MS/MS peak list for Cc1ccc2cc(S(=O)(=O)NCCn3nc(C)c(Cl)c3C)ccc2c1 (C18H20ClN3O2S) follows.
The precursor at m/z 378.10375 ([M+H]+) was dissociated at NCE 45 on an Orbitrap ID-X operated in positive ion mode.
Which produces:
115.05423 : 3
131.03702 : 10 = C5H8ClN2+
141.06991 : 16 = C11H9+
143.03706 : 11 = C6H8ClN2+
157.05229 : 3 = C7H10ClN2+
157.06487 : 4
159.08035 : 70
161.04190 : 2 = C10H9S+
169.07602 : 100
170.04802 : 2 = C7H9ClN3+
171.05582 : 12
189.03686 : 7 = C11H9OS+
205.03173 : 15 = C11H9O2S+
236.02545 : 2 = C7H11ClN3O2S+
248.07385 : 4 = C13H14NO2S+
